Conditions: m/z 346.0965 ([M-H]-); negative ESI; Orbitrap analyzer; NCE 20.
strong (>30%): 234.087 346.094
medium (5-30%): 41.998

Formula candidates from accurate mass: C17H18ClN3O3 (+0.3 ppm), C11H21F3N3O2PS (-1.9 ppm), C13H19F2N5S2 (-3.5 ppm); 38 CHNOPSFCl formulas within 5 ppm. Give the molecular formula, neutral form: C17H18ClN3O3. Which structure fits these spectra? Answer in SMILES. O=C1NC2=C(C(=O)N(CC3CCCO3)C2)C(c2ccccc2Cl)N1.
